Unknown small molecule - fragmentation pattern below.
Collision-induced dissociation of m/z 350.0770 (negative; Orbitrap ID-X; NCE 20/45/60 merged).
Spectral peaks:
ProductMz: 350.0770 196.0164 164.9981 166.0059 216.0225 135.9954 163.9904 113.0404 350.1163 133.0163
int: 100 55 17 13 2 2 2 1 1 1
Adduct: [M-H]-
Neutral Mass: 351.0849
Precursor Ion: C15H16ClF3NO3-
Fragments: 196.0164 C9H7ClNO2-; 166.0059 C8H5ClNO-
Formula: C15H17ClF3NO3
Rdbe: 6
Groups: amide; methoxy; benzene ring; trifluoromethyl; aryl chloride
Smiles: COCc1cc(Cl)ccc1NC(=O)C1(C(F)(F)F)CCOCC1
